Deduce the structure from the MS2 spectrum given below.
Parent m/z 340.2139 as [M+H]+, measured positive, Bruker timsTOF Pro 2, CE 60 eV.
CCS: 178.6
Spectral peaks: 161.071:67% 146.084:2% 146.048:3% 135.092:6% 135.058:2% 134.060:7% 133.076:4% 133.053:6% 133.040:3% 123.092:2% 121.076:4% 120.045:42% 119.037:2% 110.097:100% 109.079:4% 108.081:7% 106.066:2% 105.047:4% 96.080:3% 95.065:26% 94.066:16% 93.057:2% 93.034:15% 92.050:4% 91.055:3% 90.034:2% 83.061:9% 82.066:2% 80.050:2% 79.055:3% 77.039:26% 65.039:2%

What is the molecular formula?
C19H25N5O
What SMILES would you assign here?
CN(CC1CCCN(C)C1c1cncn1C)c1nc2ccccc2o1
Molecule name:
N-methyl-N-{[(2R,3S)-1-methyl-2-(1-methyl-1H-imidazol-5-yl)piperidin-3-yl]methyl}-1,3-benzoxazol-2-amine
